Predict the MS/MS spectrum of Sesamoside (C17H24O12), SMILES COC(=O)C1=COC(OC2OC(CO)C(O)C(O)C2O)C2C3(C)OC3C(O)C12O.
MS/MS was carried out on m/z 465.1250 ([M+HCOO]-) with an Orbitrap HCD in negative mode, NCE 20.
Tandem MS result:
above 30% of base peak: 257.0662 239.0558
5-30%: 401.1076 221.0453 179.0561 167.0714 159.0300 131.0351 119.0350 113.0245 101.0245 89.0244 72.9930 44.9980
below 5%: 281.0659 161.0456
